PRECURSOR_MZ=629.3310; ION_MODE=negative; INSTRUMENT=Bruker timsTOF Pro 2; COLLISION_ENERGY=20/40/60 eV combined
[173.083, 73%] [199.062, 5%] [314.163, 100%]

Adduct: [2M-H]-
Formula: C16H21N5O2
Fragments: 314.163 C16H20N5O2-, 199.062 C10H7N4O-, 173.083 C9H9N4-
Smiles: O=C(NCc1nc(-c2ccccc2)n[nH]1)NC1CCC(O)CC1
